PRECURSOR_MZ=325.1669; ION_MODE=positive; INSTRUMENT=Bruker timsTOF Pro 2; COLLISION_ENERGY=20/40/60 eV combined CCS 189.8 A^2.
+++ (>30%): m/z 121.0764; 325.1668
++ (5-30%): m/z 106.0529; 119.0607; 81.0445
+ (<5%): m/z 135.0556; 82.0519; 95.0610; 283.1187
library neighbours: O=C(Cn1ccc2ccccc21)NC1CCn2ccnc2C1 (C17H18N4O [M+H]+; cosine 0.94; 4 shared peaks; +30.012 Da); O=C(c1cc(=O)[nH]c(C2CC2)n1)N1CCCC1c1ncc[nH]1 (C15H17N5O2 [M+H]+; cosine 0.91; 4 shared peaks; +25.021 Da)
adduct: [M+H]+
neutral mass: 324.1586
candidate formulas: C18H20N4O2 (+3.1 ppm), C10H25ClN8S (-4.7 ppm), C15H21F5N2 (-8.8 ppm); 33 CHNOPSFCl formulas within 10 ppm
formula: C18H20N4O2
fragments: 135.0556 C7H7N2O+; 121.0764 C7H9N2+; 119.0607 C7H7N2+; 106.0529 C6H6N2+; 81.0445 C4H5N2+
groups: benzene ring; imidazole
name: 5-{5H,6H,7H,8H-imidazo[1,2-a]pyridin-5-yl}-3-(3-propoxyphenyl)-1,2,4-oxadiazole
smiles: n12ccnc1CCCC2c1nc(-c2cccc(OCCC)c2)no1
